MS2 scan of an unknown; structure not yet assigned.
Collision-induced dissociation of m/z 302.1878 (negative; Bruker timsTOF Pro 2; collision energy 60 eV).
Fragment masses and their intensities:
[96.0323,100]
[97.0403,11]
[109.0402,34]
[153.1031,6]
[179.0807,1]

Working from [M-H]-: M = 302.1878 + 1.0073 = 303.1951 Da.
Accurate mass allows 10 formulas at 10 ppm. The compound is C17H25N3O2 (+1.3 ppm, 7 rings plus double bonds).
So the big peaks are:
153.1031 C8H13N2O-, loss of C9H11NO
109.0402 C5H5N2O-, loss of C12H19NO
97.0403 C4H5N2O-, loss of C13H19NO
96.0323 C4H4N2O-, loss of C13H20NO
Structural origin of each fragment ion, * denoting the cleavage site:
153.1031 *Cc1cc(=O)n(CC(C)C)[nH]1
109.0402 *Cc1cc(=O)n(C*)[nH]1
Structure: CC(C)Cn1[nH]c(CC(=O)NC2C3C4CCC(C4)C23)cc1=O (C17H25N3O2).
